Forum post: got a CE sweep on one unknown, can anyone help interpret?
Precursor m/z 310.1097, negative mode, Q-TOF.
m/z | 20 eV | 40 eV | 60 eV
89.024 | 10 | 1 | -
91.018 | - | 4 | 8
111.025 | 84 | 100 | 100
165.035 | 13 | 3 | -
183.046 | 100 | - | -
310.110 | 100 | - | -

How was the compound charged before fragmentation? [M-H]-
From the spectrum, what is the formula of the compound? C15H18FNO5
SMILES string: CC(Oc1cccc(F)c1)C(=O)N1CCOC(CC(=O)O)C1
Identity: 2-{4-[2-(3-fluorophenoxy)propanoyl]morpholin-2-yl}acetic acid
